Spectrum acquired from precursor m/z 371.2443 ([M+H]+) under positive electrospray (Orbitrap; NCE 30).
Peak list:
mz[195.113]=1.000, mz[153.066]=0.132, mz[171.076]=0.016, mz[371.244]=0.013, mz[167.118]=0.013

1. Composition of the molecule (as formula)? C21H30N4O2
2. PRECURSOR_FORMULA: C21H31N4O2+
3. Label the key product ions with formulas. 195.113 C10H15N2O2+; 153.066 C7H9N2O2+
4. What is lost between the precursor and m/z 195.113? C11H16N2
5. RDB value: 9
6. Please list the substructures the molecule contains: amide; tertiary amine; benzene ring; piperazine; pyrazole
7. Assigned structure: C(CC)Oc1nn(CCC)cc1C(=O)N1CCN(Cc2ccccc2)CC1
